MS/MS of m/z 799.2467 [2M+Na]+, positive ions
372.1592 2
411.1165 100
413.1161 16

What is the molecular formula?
C20H24N2O2S2
MS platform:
Bruker timsTOF Pro 2
Energy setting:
stepped 20/40/60 eV
Collision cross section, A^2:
262.6
